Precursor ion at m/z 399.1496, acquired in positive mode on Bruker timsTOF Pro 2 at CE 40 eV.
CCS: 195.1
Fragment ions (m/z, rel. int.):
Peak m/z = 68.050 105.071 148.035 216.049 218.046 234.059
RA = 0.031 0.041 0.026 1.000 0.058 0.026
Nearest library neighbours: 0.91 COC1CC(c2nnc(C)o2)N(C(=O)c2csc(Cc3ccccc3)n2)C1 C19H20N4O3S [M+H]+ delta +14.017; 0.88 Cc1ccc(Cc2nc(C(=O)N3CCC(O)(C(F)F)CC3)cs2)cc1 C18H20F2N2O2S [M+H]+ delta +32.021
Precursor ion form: [M+H]+
Formula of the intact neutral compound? C20H22N4O3S
Which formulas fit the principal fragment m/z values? 216.049 C12H10NOS+; 105.071 C8H9+; 68.050 C4H6N+
In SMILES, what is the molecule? CCc1nnc(C2CC(O)CN2C(=O)c2csc(Cc3ccc(C)cc3)n2)o1
